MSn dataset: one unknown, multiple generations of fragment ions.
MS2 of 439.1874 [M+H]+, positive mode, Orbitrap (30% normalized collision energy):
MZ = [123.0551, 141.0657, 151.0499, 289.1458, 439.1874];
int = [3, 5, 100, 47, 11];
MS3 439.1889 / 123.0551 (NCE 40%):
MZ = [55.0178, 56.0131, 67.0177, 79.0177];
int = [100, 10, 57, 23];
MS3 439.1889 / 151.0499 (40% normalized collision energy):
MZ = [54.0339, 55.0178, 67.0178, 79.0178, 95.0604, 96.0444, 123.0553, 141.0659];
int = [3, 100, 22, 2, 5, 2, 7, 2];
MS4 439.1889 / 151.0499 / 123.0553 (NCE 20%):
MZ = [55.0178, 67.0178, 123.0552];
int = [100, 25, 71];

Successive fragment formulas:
C22H24FN6O3+, minus C16H17FN4O2 gives C6H7N2O+
C22H24FN6O3+, minus C15H17FN4O gives C7H7N2O2+, minus CO gives C6H7N2O+
Question: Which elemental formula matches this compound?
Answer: C22H23FN6O3
Question: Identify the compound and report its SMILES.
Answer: COc1ccc(-c2ncnc(N3CCN(C(=O)Cn4cnc(C)cc4=O)CC3)c2F)cc1
